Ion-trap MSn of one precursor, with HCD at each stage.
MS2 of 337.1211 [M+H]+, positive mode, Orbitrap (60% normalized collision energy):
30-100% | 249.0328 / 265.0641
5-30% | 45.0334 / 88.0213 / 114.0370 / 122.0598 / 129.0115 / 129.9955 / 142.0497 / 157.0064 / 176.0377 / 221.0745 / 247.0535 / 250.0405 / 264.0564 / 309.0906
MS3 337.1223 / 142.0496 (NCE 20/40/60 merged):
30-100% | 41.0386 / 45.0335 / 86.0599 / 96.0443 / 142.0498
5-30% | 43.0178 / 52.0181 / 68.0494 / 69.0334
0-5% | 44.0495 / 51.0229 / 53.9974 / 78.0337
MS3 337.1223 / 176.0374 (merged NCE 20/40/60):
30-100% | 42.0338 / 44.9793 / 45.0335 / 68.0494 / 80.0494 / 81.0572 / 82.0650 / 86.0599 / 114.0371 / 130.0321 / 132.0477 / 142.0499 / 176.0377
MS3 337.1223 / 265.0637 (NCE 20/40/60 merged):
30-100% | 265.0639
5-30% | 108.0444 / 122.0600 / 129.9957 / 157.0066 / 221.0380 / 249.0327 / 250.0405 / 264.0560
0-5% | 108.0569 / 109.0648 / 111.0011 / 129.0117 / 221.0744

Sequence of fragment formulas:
C16H21N2O4S+, minus C4H8O gives C12H13N2O3S+
{"formula": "C16H20N2O4S", "smiles": "CCOC(=O)c1sc(=Nc2ccc(OC)cc2)n(CCO)c1C"}
